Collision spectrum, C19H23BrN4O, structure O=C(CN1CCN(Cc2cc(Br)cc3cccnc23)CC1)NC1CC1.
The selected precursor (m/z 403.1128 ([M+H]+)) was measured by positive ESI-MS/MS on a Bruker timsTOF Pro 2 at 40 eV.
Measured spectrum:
**big peaks [>30%]** 98.084, 219.976
**mid-size peaks [5-30%]** 97.076, 318.060, 403.113
**small peaks [<5%]** 83.061, 263.019, 181.121, 141.058
Collision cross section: 191.3
